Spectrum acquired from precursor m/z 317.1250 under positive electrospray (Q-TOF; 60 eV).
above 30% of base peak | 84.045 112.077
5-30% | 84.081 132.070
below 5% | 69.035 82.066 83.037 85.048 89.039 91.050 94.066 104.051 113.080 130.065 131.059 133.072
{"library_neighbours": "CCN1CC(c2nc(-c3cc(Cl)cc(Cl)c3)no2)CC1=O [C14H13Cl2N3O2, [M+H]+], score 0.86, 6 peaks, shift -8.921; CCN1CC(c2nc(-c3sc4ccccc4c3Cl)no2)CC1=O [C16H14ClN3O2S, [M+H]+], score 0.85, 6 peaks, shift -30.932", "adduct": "[M+H]+", "candidate_formulas": "C15H16N4O4 (+1.8 ppm), C8H13F5N8 (-1.9 ppm), C12H23ClF2N2OS (-3.3 ppm), C15H17ClN6 (-8.2 ppm); 50 CHNOPSFCl formulas within 10 ppm", "formula": "C15H16N4O4", "fragments": "132.070 C8H8N2+; 112.077 C6H10NO+; 84.081 C5H10N+; 84.045 C4H6NO+; 82.066 C5H8N+", "smiles": "CCN1CC(c2nc(-c3cc([N+](=O)[O-])ccc3C)no2)CC1=O"}
